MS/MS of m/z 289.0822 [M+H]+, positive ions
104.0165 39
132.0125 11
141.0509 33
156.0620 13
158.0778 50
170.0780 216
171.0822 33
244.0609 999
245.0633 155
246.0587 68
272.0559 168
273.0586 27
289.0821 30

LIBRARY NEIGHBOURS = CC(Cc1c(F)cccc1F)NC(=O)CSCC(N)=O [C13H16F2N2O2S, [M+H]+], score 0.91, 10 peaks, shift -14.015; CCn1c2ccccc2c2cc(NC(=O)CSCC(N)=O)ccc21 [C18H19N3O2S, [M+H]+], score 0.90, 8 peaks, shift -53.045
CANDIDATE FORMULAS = C7H18ClN4O4P (-1.7 ppm), C12H14F2N2O2S (+1.8 ppm), C12H17FN2OS2 (-5.9 ppm), C8H21N2O3PS2 (+6.3 ppm), C8H14F2N2O7 (-6.9 ppm); 46 CHNOPSFCl formulas within 10 ppm
FORMULA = C12H14F2N2O2S
SMILES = NC(=O)CSCC(=O)NCCc1cccc(F)c1F
INSTRUMENT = Bruker timsTOF Pro 2
COLLISION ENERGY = 20 eV
CCS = 161.0
